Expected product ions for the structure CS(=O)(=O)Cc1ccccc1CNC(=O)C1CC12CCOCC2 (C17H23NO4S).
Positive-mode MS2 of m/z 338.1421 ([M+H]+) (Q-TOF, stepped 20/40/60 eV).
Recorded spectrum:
338.143:414 320.133:24 200.075:999 183.048:385 139.076:138 121.066:42 120.081:31 119.050:490 95.050:25 93.070:435 91.055:493 81.071:21 79.055:24 77.040:396
